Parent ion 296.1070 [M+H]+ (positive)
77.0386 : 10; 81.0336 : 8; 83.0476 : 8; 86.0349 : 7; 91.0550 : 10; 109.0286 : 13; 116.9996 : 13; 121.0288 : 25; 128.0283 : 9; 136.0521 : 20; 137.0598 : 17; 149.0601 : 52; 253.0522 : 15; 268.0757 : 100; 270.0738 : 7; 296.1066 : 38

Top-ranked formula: C13H17N3O3S
What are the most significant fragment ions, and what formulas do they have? 268.0757 C11H14N3O3S+, 149.0601 C9H9O2+, 121.0288 C7H5O2+
Notable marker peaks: 77.0386 = phenyl
Candidate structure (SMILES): CCOc1ccccc1OCCn1cnnc1S(C)=O
What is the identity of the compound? 4-[2-(2-ethoxyphenoxy)ethyl]-3-methanesulfinyl-4H-1,2,4-triazole
Which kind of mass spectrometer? Bruker timsTOF Pro 2
Collision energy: 20/40/60 eV combined
Collision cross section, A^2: 159.0
